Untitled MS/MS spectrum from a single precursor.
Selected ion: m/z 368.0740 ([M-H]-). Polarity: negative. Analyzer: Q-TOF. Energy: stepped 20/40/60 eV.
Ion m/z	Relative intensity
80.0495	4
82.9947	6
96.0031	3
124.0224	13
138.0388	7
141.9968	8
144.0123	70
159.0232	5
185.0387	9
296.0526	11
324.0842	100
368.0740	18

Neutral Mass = 369.0817
Precursor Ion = C15H18N3O4S2-
Fragments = 324.0842 C14H18N3O2S2-, 296.0526 C12H14N3O2S2-, 185.0387 C7H9N2O2S-, 144.0123 C5H6NO2S-, 141.9968 C5H4NO2S-, 138.0388 C7H8NS-, 124.0224 C6H6NS-, 82.9947 C4H3S-
Neutral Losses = CO2 (carbon dioxide) to 324.0842
Formula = C15H19N3O4S2
Rdbe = 8
Groups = carboxylic acid; tertiary amine; sulfonamide; piperazine; thiophene
Smiles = Cn1cc(S(=O)(=O)N2CCN(Cc3cccs3)CC2)cc1C(=O)O
